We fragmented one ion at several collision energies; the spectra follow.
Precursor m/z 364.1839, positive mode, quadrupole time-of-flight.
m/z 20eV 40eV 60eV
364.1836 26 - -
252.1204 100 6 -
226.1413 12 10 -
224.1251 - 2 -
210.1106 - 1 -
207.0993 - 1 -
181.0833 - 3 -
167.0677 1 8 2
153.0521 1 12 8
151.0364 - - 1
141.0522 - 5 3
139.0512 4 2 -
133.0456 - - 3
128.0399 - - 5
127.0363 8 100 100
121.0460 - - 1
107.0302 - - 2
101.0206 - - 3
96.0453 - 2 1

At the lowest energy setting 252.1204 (C14H16F2NO+) is the base peak; at the highest, 127.0363 (C7H5F2+) is.
ADDUCT: [M+H]+
FORMULA: C19H23F2N3O2
SMILES: Cc1cc(CNC(=O)N2CCC(CCc3ccc(F)cc3F)CC2)no1
NAME: 4-[2-(2,4-difluorophenyl)ethyl]-N-[(5-methyl-1,2-oxazol-3-yl)methyl]piperidine-1-carboxamide
